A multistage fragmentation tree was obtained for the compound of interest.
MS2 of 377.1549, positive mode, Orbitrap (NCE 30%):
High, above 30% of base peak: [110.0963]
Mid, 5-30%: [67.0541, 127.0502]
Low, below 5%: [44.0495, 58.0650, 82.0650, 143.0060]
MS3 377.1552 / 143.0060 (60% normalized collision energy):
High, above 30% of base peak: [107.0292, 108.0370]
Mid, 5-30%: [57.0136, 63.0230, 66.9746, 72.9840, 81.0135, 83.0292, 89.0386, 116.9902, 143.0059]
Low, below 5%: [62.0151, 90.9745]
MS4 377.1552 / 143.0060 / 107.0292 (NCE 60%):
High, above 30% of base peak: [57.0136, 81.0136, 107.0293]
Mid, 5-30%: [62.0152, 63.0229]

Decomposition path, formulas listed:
C19H23ClFN4O+, minus C12H18N4O gives C7H5ClF+, minus ClH gives C7H4F+
Q: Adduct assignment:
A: [M+H]+
Q: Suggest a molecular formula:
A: C19H22ClFN4O
Q: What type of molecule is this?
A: Organic acids and derivatives > Carboxylic acids and derivatives > Carboxylic acid derivatives
Q: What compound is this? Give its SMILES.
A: CN1CC2C(C1)C2CN(Cc1ccc(F)c(Cl)c1)C(=O)c1cn(C)cn1
